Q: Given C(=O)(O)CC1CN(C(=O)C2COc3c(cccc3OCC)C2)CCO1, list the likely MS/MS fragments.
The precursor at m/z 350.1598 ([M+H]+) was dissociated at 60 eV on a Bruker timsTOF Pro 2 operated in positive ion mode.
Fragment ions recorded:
strong (>30%): 103.055 131.050
medium (5-30%): 77.039 85.029 86.060 88.040 91.055 93.070 107.050 121.065 123.044 149.060
weak (<5%): 79.054 128.072 147.044 177.093
